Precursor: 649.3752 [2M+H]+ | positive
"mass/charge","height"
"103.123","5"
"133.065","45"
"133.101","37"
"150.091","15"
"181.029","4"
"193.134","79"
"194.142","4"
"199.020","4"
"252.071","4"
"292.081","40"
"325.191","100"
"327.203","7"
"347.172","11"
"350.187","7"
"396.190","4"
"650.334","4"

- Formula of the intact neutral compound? C20H24N2O2
- Peak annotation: 193.134 C11H17N2O+; 133.101 C10H13+; 133.065 C9H9O+
- Enter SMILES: Cc1ccc(CCNC(=O)NC2c3ccccc3CC2O)c(C)c1
- Name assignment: 1-[2-(2,4-dimethylphenyl)ethyl]-3-[(1S,2R)-2-hydroxy-2,3-dihydro-1H-inden-1-yl]urea
- Which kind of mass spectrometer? Bruker timsTOF Pro 2
- Which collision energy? stepped 20/40/60 eV
- Collision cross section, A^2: 243.8
